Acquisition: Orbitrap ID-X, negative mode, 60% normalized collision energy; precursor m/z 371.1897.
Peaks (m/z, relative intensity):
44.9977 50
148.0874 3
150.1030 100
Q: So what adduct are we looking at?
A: [M+HCOO]-
Q: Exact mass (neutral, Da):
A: 326.1918
Q: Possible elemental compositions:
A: C16H24F2N4O (-1.0 ppm), C19H23FN4 (+2.5 ppm), C12H31N4O2PS (+3.0 ppm), C18H28ClFN2 (-3.1 ppm); 15 CHNOPSFCl formulas within 5 ppm
Q: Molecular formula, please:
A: C16H24F2N4O
Q: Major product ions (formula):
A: 150.1030 C8H12N3-; 148.0874 C8H10N3-
Q: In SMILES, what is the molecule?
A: O=C(NCC1CCCCC1(F)F)N1CCC(c2cnc[nH]2)CC1
